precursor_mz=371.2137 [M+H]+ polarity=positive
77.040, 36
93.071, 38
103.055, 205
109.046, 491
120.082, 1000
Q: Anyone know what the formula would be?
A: C22H27FN2O2
Q: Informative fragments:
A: 109.046 = fluorobenzyl
Q: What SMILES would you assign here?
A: CC(=O)NC(Cc1ccccc1)C(=O)NC(Cc1ccc(F)cc1)C(C)C
Q: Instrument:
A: Bruker timsTOF Pro 2
Q: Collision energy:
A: 60 eV
Q: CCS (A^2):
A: 184.5
